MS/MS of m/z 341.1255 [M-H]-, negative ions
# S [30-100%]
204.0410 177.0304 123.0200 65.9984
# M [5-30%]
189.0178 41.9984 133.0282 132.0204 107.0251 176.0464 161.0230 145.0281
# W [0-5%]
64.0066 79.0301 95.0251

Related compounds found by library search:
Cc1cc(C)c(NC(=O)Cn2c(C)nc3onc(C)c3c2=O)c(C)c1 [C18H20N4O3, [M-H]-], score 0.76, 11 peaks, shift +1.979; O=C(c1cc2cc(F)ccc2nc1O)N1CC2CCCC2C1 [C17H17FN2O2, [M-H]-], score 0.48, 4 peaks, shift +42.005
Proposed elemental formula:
C17H18N4O4
Precursor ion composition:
C17H17N4O4-
Product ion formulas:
204.0410 C9H6N3O3-; 189.0178 C8H3N3O3-; 177.0304 C8H5N2O3-
Anything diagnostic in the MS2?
41.9984 = cyanate
Which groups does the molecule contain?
amide; benzene ring; pyrimidine
Annotated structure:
CCOc1ccc(NC(=O)Cn2c(C)nc3onc(C)c3c2=O)cc1
Can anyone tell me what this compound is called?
2-{3,6-DIMETHYL-4-OXO-4H,5H-[1,2]OXAZOLO[5,4-D]PYRIMIDIN-5-YL}-N-(4-ETHOXYPHENYL)ACETAMIDE
Instrument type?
Orbitrap ID-X, MSn scans merged into one pseudo-MS2
CE:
stepped or merged NCE 15/20/40/60
